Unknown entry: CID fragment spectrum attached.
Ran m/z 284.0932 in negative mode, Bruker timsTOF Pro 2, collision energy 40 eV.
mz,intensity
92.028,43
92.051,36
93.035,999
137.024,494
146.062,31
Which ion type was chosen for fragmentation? [M-H]-
What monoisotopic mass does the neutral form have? 285.1001
Major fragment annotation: 137.024 C7H5O3-; 93.035 C6H5O-; 92.028 C6H4O-
Write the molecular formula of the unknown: C16H15NO4
Identify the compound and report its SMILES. CC(OC(=O)c1cccc(O)c1)C(=O)Nc1ccccc1
